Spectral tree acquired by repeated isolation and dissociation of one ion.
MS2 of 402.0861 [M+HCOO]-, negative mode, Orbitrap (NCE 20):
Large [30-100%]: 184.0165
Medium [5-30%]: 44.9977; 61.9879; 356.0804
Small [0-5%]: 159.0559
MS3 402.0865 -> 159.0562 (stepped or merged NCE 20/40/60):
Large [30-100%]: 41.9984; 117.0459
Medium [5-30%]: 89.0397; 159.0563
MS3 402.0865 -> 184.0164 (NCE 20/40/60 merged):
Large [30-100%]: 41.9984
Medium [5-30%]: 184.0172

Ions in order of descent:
C19H17ClN3O5- -(C10H10ClNO4)-> C9H7N2O-
C19H17ClN3O5- -(C11H10N2O3)-> C8H7ClNO2-
Determine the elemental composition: C18H16ClN3O3. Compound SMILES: c1(-c2nnc(CCNC(=O)c3cc(Cl)cc(OC)c3)o2)ccccc1.
